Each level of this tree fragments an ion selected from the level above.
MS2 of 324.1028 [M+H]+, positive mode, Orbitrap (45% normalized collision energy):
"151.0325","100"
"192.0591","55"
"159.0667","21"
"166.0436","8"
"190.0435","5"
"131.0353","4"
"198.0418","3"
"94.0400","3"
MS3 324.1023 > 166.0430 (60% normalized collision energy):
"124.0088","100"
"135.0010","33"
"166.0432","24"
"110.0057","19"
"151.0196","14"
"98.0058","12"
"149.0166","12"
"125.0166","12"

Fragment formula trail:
C15H14N7S+ -(C8H6N4)-> C7H8N3S+
formula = C15H13N7S
smiles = CN(c1ncnc2ccsc12)C1CN(c2nccnc2C#N)C1
